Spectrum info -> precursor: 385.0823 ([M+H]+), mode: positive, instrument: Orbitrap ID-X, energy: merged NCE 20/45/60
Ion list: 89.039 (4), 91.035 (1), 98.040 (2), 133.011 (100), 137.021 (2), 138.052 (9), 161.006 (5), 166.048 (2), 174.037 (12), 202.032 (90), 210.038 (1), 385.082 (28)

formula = C17H15F3N2O3S
smiles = Cc1nc(-c2ccccc2)c(C(=O)N2CC(C(=O)O)C(C(F)(F)F)C2)s1
